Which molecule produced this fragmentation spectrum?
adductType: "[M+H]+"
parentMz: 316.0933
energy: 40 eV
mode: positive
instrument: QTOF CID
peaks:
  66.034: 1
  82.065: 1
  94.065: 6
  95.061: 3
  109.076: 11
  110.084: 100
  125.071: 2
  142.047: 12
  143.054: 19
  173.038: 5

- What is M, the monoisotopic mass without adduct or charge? 315.0853
- Which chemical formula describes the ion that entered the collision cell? C13H16F2N3O2S+
- Fragmentation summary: 142.047 C7H6F2N+, 110.084 C6H10N2+, 109.076 C6H9N2+
- Peak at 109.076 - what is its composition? C6H9N2+
- Proposed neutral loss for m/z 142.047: C6H10N2O2S
- Predicted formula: C13H15F2N3O2S
- Number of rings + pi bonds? 7
- Moieties: aniline nitrogen, sulfonamide, benzene ring, pyrazole, aryl fluoride
- Structure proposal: Cc1nn(C)c(C)c1S(=O)(=O)N(C)c1cc(F)ccc1F
- Known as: N-(2,5-difluorophenyl)-N,1,3,5-tetramethyl-1H-pyrazole-4-sulfonamide
